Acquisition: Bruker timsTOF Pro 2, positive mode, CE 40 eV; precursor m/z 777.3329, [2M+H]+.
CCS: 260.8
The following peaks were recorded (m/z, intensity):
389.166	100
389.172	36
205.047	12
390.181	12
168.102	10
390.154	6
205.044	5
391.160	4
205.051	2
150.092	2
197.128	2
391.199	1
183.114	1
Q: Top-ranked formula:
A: C18H23F3N2O4
Q: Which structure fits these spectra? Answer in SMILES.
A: COc1cccc(OC(F)(F)F)c1CNC(=O)N1CC2CCC1C(CO)C2
